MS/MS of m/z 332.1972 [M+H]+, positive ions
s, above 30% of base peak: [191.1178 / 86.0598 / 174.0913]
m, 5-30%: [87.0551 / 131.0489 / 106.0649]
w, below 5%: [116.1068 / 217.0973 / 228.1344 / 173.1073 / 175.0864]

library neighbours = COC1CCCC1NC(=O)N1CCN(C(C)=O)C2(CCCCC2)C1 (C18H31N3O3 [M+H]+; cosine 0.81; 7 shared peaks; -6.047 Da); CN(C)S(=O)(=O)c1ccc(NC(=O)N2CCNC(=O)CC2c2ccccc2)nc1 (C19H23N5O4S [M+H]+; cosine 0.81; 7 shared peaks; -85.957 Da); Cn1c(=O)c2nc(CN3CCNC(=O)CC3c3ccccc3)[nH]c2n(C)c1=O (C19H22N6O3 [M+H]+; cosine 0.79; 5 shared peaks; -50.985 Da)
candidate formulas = C18H25N3O3 (+1.0 ppm), C13H28F3N3OS (-1.8 ppm), C15H26FN3O4 (-2.4 ppm); 14 CHNOPSFCl formulas within 5 ppm
formula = C18H25N3O3
smiles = C1(c2ccccc2)CC(=O)NCCN1C(=O)NC1CCC(O)CC1
instrument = Orbitrap ID-X
collision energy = NCE 20%
